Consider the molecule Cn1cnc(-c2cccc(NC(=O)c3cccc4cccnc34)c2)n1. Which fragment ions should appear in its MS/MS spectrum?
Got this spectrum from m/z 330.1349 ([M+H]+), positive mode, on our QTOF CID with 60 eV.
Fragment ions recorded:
75.023,"3" C6H3+;77.039,"6" C6H5+;90.034,"2" C6H4N+;101.039,"16";128.050,"100" C9H6N+;156.045,"21" C10H6NO+
CCS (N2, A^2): 183.9
